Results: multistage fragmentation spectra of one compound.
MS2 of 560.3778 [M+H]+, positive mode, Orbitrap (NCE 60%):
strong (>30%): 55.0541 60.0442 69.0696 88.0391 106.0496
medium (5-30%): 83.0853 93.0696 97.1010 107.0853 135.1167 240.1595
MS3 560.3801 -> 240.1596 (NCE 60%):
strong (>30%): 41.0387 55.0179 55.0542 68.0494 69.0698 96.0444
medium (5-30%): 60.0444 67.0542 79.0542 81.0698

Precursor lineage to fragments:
C29H54NO9+ -(C16H32O6)-> C13H22NO3+
formula: C29H53NO9
smiles: CC(C)CCCCC(CC(=O)NC(CO)C(=O)O)OC(=O)CC(CCC(C)C)OC(=O)CC(O)CCC(C)C
